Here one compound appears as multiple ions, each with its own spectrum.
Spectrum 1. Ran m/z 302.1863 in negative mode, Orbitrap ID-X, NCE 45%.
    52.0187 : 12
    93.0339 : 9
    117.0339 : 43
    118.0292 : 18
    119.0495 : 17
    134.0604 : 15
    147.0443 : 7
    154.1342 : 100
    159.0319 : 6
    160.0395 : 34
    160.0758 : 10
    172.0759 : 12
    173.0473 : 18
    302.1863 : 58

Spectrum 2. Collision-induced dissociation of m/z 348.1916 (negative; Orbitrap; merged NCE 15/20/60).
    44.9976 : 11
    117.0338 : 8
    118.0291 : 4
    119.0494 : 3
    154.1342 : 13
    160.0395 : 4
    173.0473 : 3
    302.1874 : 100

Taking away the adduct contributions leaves 303.1936 from 302.1863 as [M-H]-, 303.1934 from 348.1916 as [M+HCOO]-.
formula	C17H25N3O2
fragments	from the [M+HCOO]- precursor, 160.0395 C9H6NO2-, 119.0494 C8H7O-, 117.0338 C8H5O-
class	Coumarins and derivatives
smiles	CN(C)CCCNCCCNc1cc(=O)oc2ccccc12
